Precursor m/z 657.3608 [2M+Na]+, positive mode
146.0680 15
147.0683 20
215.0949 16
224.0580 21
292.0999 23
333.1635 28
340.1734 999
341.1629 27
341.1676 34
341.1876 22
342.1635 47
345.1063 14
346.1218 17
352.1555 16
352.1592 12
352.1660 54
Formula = C16H23N5O2
Smiles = CNC(=O)C(CC(C)C)NC(=O)CN(C)c1ccc(C#N)cn1
Instrument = Bruker timsTOF Pro 2
Collision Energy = 60 eV
Ccs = 247.4
